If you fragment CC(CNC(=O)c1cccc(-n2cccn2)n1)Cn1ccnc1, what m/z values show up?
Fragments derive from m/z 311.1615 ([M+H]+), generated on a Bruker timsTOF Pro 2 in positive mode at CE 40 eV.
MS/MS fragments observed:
    (144.056,100)
    (172.051,42)
    (171.067,17)
    (201.078,16)
    (117.045,6)
    (243.124,5)
    (225.113,2)
Collision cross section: 165.8
